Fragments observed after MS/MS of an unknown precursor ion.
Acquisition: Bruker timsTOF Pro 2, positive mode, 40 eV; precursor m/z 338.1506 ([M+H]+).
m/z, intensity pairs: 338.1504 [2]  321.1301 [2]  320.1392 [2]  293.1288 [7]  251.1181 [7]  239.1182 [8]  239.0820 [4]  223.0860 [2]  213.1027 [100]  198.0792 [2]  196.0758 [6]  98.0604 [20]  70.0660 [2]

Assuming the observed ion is [M+H]+, M is 338.1506 - 1.0073 = 337.1433 Da.
Candidates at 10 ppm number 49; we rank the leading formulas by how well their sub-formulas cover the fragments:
C9H17F2N9O3 +3.2 ppm, 98%
C11H23N5O5S +4.0 ppm, 98%
C11H21ClFN7O2 +1.2 ppm, 96%
C19H19N3O3 +2.0 ppm, 96%
Parsimony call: C19H19N3O3 (+2.0 ppm, RDBE 12) beats C9H17F2N9O3, which covers the fragments equally but needs more heteroatom kinds.
Fragments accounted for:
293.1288 C18H17N2O2+, loss of formamide (or NH3 + CO) (CH3NO)
251.1181 C16H15N2O+, loss of C3H5NO2
239.1182 C15H15N2O+, loss of C4H5NO2
239.0820 C14H11N2O2+, loss of C5H9NO
213.1027 C13H13N2O+, loss of C6H7NO2
196.0758 C13H10NO+, loss of C6H10N2O2
98.0604 C5H8NO+, loss of C14H12N2O2
Q: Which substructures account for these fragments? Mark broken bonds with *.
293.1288 *CCCC(*)C(=O)Nc1cccc(-c2ccc3c(c2)CCO3)n1
239.0820 *C(=O)Nc1cccc(-c2ccc3c(c2)CCO3)n1
213.1027 *Nc1cccc(-c2ccc3c(c2)CCO3)n1
196.0758 *c1cccc(-c2ccc3c(c2)CCO3)n1
Taken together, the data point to (2R)-N-[6-(2,3-dihydro-1-benzofuran-5-yl)pyridin-2-yl]-6-oxopiperidine-2-carboxamide (C19H19N3O3; O=C1CCCC(C(=O)Nc2cccc(-c3ccc4c(c3)CCO4)n2)N1).
